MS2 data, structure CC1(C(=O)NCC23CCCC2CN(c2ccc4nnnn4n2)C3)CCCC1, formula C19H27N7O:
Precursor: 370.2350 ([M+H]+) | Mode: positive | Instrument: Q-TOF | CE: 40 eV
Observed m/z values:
(83.0866, 100) C6H11+
(93.0711, 6) C7H9+
(110.0972, 13) C7H12N+
(122.0973, 9) C8H12N+
(145.0771, 16) C9H9N2+
(146.0856, 41) C9H10N2+
(158.0972, 5) C11H12N+
(159.0926, 10)
(160.1129, 17) C11H14N+
(173.1083, 14) C11H13N2+
(174.1159, 17) C11H14N2+
(175.1239, 24) C11H15N2+
(187.1241, 31) C12H15N2+
(203.1294, 6)
(249.1972, 20) C15H25N2O+
(287.2131, 4)
(314.2239, 32)
(370.2370, 29) C19H28N7O+
Ion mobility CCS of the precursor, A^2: 192.3
